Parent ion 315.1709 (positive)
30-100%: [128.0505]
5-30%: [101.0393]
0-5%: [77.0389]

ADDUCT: [M+H]+
NEUTRAL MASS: 314.1630
CANDIDATE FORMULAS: C11H28ClN4O2P (-0.7 ppm), C18H22N2O3 (+1.8 ppm), C14H28ClFO4 (-7.6 ppm), C11H27N2O6P (+9.4 ppm), C16H21F3N2O (+9.6 ppm); 36 CHNOPSFCl formulas within 10 ppm
FORMULA: C18H22N2O3
FRAGMENTS: 128.0505 C9H6N+, 77.0389 C6H5+
DIAGNOSTIC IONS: 77.0389 = phenyl
SMILES: CC(C)OCC1CN(C(=O)c2ccc3ccccc3n2)CCO1
INSTRUMENT: Bruker timsTOF Pro 2
COLLISION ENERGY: 60 eV
CCS: 170.0
